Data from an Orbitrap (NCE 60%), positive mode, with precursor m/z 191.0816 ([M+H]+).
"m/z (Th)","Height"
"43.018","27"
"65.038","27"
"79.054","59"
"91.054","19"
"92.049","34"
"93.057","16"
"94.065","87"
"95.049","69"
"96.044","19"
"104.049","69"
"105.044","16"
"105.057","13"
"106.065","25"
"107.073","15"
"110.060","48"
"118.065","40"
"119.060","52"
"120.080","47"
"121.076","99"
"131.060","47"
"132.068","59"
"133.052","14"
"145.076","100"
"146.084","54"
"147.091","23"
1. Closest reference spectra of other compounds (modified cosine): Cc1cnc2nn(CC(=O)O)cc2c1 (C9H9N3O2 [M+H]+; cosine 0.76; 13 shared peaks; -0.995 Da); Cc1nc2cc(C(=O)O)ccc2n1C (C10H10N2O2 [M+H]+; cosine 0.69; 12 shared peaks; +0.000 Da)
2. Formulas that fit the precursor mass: C10H10N2O2 (+0.5 ppm)
3. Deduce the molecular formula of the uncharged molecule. C10H10N2O2
4. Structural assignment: n1c(C)c(C(=O)O)c2cccc(C)n12
